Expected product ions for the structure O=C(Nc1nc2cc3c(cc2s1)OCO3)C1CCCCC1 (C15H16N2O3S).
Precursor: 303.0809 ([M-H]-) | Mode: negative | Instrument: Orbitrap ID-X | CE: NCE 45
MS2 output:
m/z	Intensity
57.9751	2
82.9954	3
138.0012	8
151.0869	12
162.9964	3
164.0042	6
165.0119	100
190.9912	13
193.0068	44
274.0771	20
275.0851	24
303.0799	17
